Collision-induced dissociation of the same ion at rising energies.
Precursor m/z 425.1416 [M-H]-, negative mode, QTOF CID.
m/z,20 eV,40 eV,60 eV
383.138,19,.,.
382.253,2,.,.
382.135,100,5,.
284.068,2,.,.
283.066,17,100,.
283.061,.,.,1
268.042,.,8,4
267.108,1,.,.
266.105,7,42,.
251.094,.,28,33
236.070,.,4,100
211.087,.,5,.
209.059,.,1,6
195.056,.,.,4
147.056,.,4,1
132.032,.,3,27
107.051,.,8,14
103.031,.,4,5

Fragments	382.135 C19H20N5O2S-, 283.066 C14H11N4OS-, 251.094 C14H11N4O-, 107.051 C7H7O-
Formula	C20H22N6O3S
Smiles	COc1ccc(-n2c(SC(C(=O)NC(N)=O)C(C)C)nnc2-c2ccncc2)cc1
